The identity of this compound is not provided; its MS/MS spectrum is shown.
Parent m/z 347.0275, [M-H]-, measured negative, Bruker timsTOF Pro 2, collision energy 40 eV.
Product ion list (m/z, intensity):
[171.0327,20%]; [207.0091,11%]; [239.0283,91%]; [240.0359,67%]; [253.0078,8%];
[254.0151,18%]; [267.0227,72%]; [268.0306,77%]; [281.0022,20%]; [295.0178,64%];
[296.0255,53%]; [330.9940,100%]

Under [M-H]-, neutral M equals 347.0275 + 1.0073 = 348.0348 Da.
Exam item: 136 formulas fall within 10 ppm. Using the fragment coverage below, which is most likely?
C8H11F3N4O6S -1.0 ppm, 61%
C11H16ClF2O6P +1.9 ppm, 83%
C15H10F5O2P +2.6 ppm, 69%
C8H15Cl2FN6O2S +2.7 ppm, 84%
C16H13ClN2O3S +3.5 ppm, 99%
Formula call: C16H13ClN2O3S | +3.5 ppm | RDBE 11
Peak-by-peak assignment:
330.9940 C15H8ClN2O3S-, loss of CH4
296.0255 C15H8N2O3S-, loss of CH4Cl
295.0178 C15H7N2O3S-, loss of CH5Cl
268.0306 C14H8N2O2S-, loss of C2H4ClO
267.0227 C14H7N2O2S-, loss of C2H5ClO
Spectrum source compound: COc1cc(C=C(C)c2nc3sccc3c(=O)[nH]2)cc(Cl)c1O, C16H13ClN2O3S.
